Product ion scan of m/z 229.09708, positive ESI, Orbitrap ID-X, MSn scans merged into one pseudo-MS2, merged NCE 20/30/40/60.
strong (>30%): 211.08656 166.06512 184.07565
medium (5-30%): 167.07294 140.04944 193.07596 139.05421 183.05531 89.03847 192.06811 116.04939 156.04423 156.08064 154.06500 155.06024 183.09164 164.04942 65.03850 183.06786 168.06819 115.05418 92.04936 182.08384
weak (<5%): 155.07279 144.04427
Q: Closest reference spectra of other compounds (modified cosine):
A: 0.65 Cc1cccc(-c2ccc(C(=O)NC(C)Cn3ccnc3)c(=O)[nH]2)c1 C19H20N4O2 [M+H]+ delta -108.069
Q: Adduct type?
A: [M+H]+
Q: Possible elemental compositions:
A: C13H12N2O2 (-0.3 ppm), C5H14ClFN6O (-1.6 ppm), C10H16ClF3 (+2.4 ppm); 7 CHNOPSFCl formulas within 5 ppm
Q: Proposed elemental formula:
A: C13H12N2O2
Q: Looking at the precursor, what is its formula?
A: C13H13N2O2+
Q: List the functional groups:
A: carboxylic acid, benzene ring, pyrazole
Q: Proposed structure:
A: O=C(O)c1ccccc1-n1ccc(C2CC2)n1
